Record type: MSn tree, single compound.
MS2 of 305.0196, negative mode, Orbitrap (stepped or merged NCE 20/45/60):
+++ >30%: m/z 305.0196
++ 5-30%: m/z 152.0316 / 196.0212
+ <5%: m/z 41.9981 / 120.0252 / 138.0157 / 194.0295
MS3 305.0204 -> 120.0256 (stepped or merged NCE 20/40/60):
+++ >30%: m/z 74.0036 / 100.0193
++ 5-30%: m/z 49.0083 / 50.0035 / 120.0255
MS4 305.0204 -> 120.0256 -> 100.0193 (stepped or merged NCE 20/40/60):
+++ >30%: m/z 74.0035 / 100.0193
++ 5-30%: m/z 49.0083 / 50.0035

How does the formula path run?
C14H7F2N2O2S- -(C7H4FNO2S)-> C7H3FN- -(FH)-> C7H2N-
ADDUCT: [M-H]-
FORMULA: C14H8F2N2O2S
SMILES: O=C(Nc1cc(-c2cccs2)no1)c1cc(F)cc(F)c1
NAME: 3,5-DIFLUORO-N-[3-(THIOPHEN-2-YL)-1,2-OXAZOL-5-YL]BENZAMIDE
